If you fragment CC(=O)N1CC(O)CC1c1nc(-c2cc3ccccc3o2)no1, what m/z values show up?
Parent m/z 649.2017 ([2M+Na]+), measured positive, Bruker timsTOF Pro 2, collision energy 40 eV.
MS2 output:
128.0709 3 C6H10NO2+
178.0481 14
294.0860 5 C14H13N3NaO3+
336.0963 100 C16H15N3NaO4+
